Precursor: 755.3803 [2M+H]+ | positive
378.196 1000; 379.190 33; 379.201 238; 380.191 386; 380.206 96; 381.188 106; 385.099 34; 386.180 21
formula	C20H28ClN3O2
rdbe	8
instrument	Bruker timsTOF Pro 2
collision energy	20 eV
ccs	263.6
